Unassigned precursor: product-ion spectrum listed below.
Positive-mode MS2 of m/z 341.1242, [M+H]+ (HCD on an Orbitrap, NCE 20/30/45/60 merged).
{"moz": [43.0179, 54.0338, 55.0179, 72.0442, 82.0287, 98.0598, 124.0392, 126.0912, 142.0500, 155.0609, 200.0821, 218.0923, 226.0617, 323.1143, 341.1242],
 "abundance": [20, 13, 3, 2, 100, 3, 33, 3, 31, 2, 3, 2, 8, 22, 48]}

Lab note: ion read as [M+H]+, so M = 341.1242 - 1.0073 = 340.1169 Da.
Within 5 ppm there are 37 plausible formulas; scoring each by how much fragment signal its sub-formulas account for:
C17H16N4O4 -0.7 ppm, 100%
C9H18ClFN8O3 -1.5 ppm, 100%
C11H17N8O3P +2.4 ppm, 100%
Coverage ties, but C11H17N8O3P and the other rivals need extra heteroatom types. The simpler C17H16N4O4 is right (-0.7 ppm; RDBE 12).
Given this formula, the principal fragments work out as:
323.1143 C17H15N4O3+, loss of water (H2O)
226.0617 C12H8N3O2+, loss of C5H9NO2
200.0821 C11H10N3O+, loss of C6H7NO3
124.0392 C6H6NO2+, loss of C11H11N3O2
82.0287 C4H4NO+, loss of C13H13N3O3
54.0338 C3H4N+, loss of C14H13N3O4
Interpreted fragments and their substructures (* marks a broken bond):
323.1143 *C(=O)c1cnn(-c2cccc(NC(=O)c3c(C)noc3C)c2)c1C
226.0617 *C(=O)Nc1cccc(-n2ncc(C(*)=O)c2C)c1
124.0392 *C(=O)c1c(C)noc1C
Correct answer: Cc1noc(C)c1C(=O)Nc1cccc(-n2ncc(C(=O)O)c2C)c1 with formula C17H16N4O4
